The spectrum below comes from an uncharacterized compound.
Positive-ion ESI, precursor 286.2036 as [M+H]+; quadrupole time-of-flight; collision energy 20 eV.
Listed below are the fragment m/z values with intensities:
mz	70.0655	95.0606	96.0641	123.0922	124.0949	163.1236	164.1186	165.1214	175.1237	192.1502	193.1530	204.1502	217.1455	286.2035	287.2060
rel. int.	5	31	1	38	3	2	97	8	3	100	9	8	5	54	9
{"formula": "C16H23N5", "smiles": "Cc1n[nH]cc1CN1CCCC1c1nc2c([nH]1)CCCC2", "name": "2-{1-[(3-methyl-1H-pyrazol-4-yl)methyl]pyrrolidin-2-yl}-4,5,6,7-tetrahydro-1H-1,3-benzodiazole"}
